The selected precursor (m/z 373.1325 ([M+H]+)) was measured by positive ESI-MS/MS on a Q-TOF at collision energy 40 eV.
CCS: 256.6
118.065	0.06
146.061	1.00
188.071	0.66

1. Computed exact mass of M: 372.1241
2. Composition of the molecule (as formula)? C20H21ClN2O3
3. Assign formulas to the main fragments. 188.071 C11H10NO2+, 146.061 C9H8NO+, 118.065 C8H8N+
4. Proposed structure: COC(CNC(=O)c1ccc2c(c1)CCN2C(C)=O)c1ccc(Cl)cc1
